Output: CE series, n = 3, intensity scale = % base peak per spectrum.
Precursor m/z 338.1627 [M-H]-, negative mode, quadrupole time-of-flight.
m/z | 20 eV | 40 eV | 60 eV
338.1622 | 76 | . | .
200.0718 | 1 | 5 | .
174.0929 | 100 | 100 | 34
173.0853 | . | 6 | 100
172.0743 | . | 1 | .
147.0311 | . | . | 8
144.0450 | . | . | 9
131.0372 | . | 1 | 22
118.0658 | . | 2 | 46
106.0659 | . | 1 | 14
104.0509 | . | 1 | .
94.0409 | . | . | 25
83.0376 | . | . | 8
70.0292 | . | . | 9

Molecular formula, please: C18H21N5O2
Proposed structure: CN(C)c1ncncc1NC(=O)Cc1ccc(NC(=O)C2CC2)cc1
